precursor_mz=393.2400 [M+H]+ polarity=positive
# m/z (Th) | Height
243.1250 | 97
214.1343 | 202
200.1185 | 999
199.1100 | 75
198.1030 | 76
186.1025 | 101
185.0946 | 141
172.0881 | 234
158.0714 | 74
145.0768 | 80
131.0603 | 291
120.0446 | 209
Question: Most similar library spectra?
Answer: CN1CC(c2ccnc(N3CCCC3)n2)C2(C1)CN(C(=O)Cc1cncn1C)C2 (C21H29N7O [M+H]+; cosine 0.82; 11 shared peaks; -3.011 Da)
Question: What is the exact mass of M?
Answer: 392.2325
Question: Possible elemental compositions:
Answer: C22H28N6O (+0.7 ppm), C16H33ClF4N4 (-0.7 ppm), C19H37FN2OS2 (-1.0 ppm), C21H41ClS2 (-2.8 ppm); 48 CHNOPSFCl formulas within 10 ppm
Question: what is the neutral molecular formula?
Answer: C22H28N6O
Question: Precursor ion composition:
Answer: C22H29N6O+
Question: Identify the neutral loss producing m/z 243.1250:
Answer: C9H14N2
Question: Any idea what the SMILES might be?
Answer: CN1CC(c2ccnc(N3CCCC3)n2)C2(C1)CN(C(=O)Cc1ccncc1)C2
Question: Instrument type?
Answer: Bruker timsTOF Pro 2
Question: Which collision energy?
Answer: 60 eV
Question: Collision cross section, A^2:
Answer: 195.9
